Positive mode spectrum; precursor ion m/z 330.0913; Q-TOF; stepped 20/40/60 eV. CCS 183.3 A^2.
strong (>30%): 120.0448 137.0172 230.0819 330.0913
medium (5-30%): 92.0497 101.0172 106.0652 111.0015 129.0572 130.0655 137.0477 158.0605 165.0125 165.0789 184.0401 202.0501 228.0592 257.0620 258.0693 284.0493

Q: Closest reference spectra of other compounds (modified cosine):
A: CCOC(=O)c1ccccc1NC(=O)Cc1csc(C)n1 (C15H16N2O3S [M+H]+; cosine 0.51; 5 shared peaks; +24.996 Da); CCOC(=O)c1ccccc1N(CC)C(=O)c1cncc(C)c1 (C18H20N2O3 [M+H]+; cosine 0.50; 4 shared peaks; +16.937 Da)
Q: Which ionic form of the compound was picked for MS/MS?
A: [M+H]+
Q: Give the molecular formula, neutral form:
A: C16H15N3O3S
Q: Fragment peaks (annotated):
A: 284.0493 C14H10N3O2S+; 165.0125 C7H5N2OS+; 137.0172 C6H5N2S+; 130.0655 C9H8N+; 120.0448 C7H6NO+
Q: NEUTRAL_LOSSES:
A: C2H6O (ethanol) to 284.0493
Q: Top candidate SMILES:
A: c1(=O)cc(CNc2ccc(C(=O)OCC)cc2)nc2sccn12
